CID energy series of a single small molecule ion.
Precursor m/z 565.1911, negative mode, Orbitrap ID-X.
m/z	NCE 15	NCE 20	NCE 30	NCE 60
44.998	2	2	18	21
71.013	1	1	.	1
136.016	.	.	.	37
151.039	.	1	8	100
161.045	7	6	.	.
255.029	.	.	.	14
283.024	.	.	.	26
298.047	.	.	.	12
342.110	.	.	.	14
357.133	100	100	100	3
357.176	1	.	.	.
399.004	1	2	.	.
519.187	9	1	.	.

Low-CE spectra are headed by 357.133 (C20H21O6-); high-CE spectra are headed by 151.039 (C8H7O3-).
ADDUCT	[M+HCOO]-
FORMULA	C26H32O11
CLASS	Lignans, neolignans and related compounds / Lignan glycosides
SMILES	OCC1OC(Oc2ccc(C3OCC4C(c5ccc(O)c(OC)c5)OCC34)cc2OC)C(O)C(O)C1O
NAME	Epipinoresinol-4'-O-|A-D-glucoside
